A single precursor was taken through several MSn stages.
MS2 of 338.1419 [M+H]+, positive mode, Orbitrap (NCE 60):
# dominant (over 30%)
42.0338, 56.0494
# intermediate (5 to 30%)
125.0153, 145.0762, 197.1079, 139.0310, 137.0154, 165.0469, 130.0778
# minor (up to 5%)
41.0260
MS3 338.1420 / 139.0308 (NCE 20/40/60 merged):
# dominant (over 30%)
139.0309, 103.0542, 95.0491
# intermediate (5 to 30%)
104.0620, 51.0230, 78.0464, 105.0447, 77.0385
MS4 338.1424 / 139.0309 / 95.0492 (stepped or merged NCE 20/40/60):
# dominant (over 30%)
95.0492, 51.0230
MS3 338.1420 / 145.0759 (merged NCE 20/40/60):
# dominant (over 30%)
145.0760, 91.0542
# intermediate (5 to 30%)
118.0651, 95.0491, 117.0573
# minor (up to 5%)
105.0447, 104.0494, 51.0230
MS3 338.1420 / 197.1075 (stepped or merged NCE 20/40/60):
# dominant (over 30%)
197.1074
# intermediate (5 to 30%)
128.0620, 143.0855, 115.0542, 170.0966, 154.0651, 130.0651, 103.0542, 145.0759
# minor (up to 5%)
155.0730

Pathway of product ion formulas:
C20H21ClN3+, minus C12H13N3 gives C8H8Cl+
C20H21ClN3+, minus C11H12ClN gives C9H9N2+
C20H21ClN3+, minus C7H8ClN gives C13H13N2+
Question: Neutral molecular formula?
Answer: C20H20ClN3
Question: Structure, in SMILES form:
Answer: Clc1ccc(C2(c3ccc(-c4cn[nH]c4)cc3)CCNCC2)cc1
